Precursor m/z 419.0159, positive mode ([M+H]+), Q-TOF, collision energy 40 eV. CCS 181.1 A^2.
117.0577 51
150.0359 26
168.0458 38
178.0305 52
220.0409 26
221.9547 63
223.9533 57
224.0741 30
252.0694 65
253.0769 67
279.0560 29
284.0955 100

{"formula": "C17H12BrFN4O3", "precursor_ion": "C17H13BrFN4O3+", "fragments": "178.0305 C9H5FNO2+; 168.0458 C8H7FNO2+; 150.0359 C8H5FNO+", "smiles": "c1cc(F)c(C(=O)OC)cc1NC(=O)c1cn(-c2ccccc2Br)nn1"}
